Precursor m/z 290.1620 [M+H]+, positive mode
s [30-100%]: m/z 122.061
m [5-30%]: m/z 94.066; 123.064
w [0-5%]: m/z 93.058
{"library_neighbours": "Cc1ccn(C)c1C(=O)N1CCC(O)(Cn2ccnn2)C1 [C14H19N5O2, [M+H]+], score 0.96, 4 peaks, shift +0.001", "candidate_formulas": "C12H24N3O3P (-2.8 ppm), C14H19N5O2 (+2.9 ppm), C9H20ClN9 (+5.9 ppm); 13 CHNOPSFCl formulas within 10 ppm", "formula": "C14H19N5O2", "fragments": "122.061 C7H8NO+; 94.066 C6H8N+", "groups": "amide, methoxy, pyrrolidine", "smiles": "COC1CN(C(=O)c2c(C)ccn2C)CC1c1c[nH]nn1", "instrument": "Bruker timsTOF Pro 2", "collision_energy": "40 eV"}
